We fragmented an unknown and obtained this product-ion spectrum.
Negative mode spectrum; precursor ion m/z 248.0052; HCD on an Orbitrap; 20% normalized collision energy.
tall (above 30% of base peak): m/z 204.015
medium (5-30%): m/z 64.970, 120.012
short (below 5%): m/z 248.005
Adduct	[M-H]-
Neutral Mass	249.0129
Precursor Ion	C8H10NO4S2-
Fragments	204.015 C7H10NO2S2-, 120.012 C3H6NO2S-, 64.970 HO2S-
Neutral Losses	CO2 (carbon dioxide) to 204.015
Formula	C8H11NO4S2
Rdbe	4
Groups	carboxylic acid; sulfonamide; thiophene
Smiles	CCCNS(=O)(=O)c1csc(C(=O)O)c1
